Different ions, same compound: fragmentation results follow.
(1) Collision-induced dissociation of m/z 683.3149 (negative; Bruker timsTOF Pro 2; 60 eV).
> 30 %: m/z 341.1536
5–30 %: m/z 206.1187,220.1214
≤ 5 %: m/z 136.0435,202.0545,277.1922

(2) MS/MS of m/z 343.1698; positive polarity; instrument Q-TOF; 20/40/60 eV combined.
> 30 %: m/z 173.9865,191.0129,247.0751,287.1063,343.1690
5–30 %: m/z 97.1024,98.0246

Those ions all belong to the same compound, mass 342.1611 from 683.3149 as [2M-H]-; 342.1625 from 343.1698 as [M+H]+.
- what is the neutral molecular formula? C16H26N2O4S
- Major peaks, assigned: from the [M+H]+ precursor, 287.1063 C12H19N2O4S+, 247.0751 C9H15N2O4S+, 173.9865 C5H4NO4S+, 97.1024 C7H13+
- Structure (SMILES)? CC1CCCCC1NC(=O)c1ccc(S(=O)(=O)NC(C)(C)C)o1
